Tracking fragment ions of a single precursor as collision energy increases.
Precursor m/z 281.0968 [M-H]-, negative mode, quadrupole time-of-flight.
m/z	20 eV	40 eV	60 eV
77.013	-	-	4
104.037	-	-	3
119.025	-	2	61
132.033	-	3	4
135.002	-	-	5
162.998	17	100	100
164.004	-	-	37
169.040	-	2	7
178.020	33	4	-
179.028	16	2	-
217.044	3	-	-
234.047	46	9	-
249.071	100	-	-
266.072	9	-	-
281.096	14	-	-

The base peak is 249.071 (C12H13N2O2S-) when the collision energy is low and 162.998 (C7H3N2OS-) when it is high.
FRAGMENTS	249.071 C12H13N2O2S-, 234.047 C11H10N2O2S-, 179.028 C8H7N2OS-, 178.020 C8H6N2OS-, 164.004 C7H4N2OS-, 162.998 C7H3N2OS-
FORMULA	C13H18N2O3S
SMILES	COCC(CSc1nc2ccc(OC)cc2[nH]1)OC
